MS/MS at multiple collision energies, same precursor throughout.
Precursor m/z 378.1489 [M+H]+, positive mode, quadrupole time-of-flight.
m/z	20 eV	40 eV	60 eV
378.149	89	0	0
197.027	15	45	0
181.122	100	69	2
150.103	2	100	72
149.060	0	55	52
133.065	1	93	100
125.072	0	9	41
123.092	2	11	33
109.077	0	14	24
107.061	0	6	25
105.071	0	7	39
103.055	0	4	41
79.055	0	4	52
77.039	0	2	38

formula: C18H23N3O4S
smiles: CCn1cc(C2CN(S(=O)(=O)c3ccc4c(c3)CC(C)O4)CCO2)cn1
name: 2-(1-ethyl-1H-pyrazol-4-yl)-4-[(2-methyl-2,3-dihydro-1-benzofuran-5-yl)sulfonyl]morpholine
